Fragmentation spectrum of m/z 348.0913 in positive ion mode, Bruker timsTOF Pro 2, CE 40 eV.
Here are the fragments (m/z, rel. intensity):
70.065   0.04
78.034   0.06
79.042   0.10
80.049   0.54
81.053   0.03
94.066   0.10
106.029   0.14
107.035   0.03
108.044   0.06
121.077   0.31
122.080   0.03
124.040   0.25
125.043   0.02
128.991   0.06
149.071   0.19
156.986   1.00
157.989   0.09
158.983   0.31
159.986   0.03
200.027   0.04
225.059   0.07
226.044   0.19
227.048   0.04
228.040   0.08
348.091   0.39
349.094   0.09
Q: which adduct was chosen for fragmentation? [M+H]+
Neutral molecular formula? C17H15ClFN3O2
Molecular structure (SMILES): C1CN(C(=O)c2ccncc2)CCN1C(=O)c1ccc(F)c(Cl)c1
